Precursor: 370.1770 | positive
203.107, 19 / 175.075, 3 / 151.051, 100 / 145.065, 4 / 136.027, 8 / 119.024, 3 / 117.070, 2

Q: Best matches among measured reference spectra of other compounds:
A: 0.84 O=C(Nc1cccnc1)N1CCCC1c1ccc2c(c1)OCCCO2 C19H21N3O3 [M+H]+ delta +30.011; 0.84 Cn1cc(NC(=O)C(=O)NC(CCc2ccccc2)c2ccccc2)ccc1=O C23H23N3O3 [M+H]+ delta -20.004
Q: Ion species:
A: [M+H]+
Q: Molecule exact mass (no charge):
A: 369.1689
Q: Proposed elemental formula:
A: C20H23N3O4
Q: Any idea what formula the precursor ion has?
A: C20H24N3O4+
Q: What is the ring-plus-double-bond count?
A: 11
Q: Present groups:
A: methoxy, urea, benzene ring, pyridine, pyrrolidine
Q: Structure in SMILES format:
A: COc1ccc(NC(=O)N2CCCC2c2ccc3c(c2)OCCCO3)cn1
Q: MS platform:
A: Bruker timsTOF Pro 2
Q: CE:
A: 40 eV
Q: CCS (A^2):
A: 192.2
